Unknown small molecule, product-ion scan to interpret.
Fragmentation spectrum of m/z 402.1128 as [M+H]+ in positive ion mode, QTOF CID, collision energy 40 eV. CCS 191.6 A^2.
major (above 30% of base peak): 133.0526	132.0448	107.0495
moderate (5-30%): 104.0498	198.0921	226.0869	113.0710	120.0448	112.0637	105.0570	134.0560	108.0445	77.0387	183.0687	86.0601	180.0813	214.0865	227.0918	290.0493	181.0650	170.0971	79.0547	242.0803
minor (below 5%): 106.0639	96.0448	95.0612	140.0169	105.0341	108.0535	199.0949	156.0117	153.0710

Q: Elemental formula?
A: C19H19N3O5S
Q: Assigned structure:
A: Cc1noc(NS(=O)(=O)c2ccc(NC(=O)COc3ccccc3)cc2)c1C
